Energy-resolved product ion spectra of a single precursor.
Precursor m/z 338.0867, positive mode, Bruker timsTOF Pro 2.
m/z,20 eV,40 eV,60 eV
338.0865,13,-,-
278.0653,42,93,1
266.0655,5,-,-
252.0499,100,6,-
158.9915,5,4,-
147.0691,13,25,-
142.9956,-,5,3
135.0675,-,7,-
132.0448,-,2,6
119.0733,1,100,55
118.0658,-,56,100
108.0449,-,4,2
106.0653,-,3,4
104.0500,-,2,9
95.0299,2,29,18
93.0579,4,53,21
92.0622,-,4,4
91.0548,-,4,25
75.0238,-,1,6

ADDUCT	[M+H]+
FORMULA	C16H16FNO4S
NAME	N-[4-(4-fluorobenzenesulfonyl)phenyl]-2-methoxypropanamide
SMILES	COC(C)C(=O)Nc1ccc(S(=O)(=O)c2ccc(F)cc2)cc1
